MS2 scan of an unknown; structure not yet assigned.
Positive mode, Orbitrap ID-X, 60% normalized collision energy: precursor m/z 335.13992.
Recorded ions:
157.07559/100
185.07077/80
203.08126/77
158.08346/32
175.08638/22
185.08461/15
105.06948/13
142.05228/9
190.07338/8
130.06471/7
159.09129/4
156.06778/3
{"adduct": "[M+H]+", "formula": "C20H18N2O3", "smiles": "Cc1ccc(C(=O)COC(=O)c2ccc3nc(C)c(C)nc3c2)cc1", "name": "2-(4-methylphenyl)-2-oxoethyl 2,3-dimethyl-6-quinoxalinecarboxylate"}
